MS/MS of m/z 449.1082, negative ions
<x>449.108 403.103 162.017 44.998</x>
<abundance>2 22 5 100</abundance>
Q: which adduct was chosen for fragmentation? [M+HCOO]-
Molecular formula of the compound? C19H15F3N4O3
Report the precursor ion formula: C20H16F3N4O5-
Give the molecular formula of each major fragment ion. 403.103 C19H14F3N4O3-
Enter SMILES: O=C(Cn1cnc2ccccc2c1=O)N1CC(Oc2ccnc(C(F)(F)F)c2)C1
Instrument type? Orbitrap ID-X
Energy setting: NCE 15
